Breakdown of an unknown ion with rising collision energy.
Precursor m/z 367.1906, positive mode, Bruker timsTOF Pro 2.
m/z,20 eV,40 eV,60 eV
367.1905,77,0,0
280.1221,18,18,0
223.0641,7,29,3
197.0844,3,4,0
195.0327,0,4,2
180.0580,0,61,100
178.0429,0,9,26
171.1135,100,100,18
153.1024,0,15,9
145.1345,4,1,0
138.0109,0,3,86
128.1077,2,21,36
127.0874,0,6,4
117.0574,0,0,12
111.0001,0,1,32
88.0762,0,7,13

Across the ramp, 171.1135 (C8H15N2O2+) is the base peak at the low end and 180.0580 (C10H11ClN+) at the high end.
ADDUCT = [M+H]+
FRAGMENTS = 280.1221 C14H19ClN3O+; 223.0641 C11H12ClN2O+; 180.0580 C10H11ClN+; 178.0429 C10H9ClN+; 171.1135 C8H15N2O2+; 153.1024 C8H13N2O+; 138.0109 C7H5ClN+; 128.1077 C7H14NO+
FORMULA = C18H27ClN4O2
SMILES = CC(CNC(=O)NC1CCN(c2ccc(Cl)cc2)C1)N1CCOCC1
